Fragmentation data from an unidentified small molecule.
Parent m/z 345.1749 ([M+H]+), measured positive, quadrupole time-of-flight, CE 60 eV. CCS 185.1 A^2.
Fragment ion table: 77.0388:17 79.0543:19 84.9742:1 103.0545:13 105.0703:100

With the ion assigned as [M+H]+, the free molecule has mass 345.1749 - 1.0073 = 344.1676.
Neutral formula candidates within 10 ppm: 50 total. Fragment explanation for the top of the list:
C18H24N4OS +1.6 ppm, 100%
C15H25FN4O2S -1.7 ppm, 100%
C17H26ClFN2O2 +2.7 ppm, 100%
C17H28O5S +5.5 ppm, 100%
Although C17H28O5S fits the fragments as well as C18H24N4OS does, the formula is C18H24N4OS (+1.6 ppm, RDBE 9).
Given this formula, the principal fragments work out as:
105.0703 C8H9+, loss of C10H16N4OS
103.0545 C8H7+, loss of C10H18N4OS
79.0543 C6H7+, loss of C12H18N4OS
77.0388 C6H5+, loss of C12H20N4OS; phenyl
The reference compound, N(C(=O)c1snnc1CC)C1CCN(Cc2cccc(C)c2)CC1, has the formula C18H24N4OS.
